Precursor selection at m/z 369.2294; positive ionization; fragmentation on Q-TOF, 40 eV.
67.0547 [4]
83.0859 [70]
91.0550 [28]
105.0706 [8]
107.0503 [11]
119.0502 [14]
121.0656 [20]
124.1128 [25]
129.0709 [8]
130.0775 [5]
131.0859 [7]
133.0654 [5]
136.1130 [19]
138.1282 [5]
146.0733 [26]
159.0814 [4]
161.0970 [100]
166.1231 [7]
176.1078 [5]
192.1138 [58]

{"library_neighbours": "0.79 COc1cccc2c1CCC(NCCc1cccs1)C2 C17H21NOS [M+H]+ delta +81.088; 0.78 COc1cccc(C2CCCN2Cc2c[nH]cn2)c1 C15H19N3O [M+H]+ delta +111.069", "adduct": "[M+H]+", "formula": "C21H28N4O2", "precursor_ion": "C21H29N4O2+", "fragments": "192.1138 C10H14N3O+; 161.0970 C11H13O+; 146.0733 C8H8N3+; 91.0550 C7H7+; 83.0859 C6H11+", "smiles": "COc1ccccc1C1CCCN1C(=O)c1nnn(CC2CCCC2)c1C", "name": "1-(cyclopentylmethyl)-4-[2-(2-methoxyphenyl)pyrrolidine-1-carbonyl]-5-methyl-1H-1,2,3-triazole"}
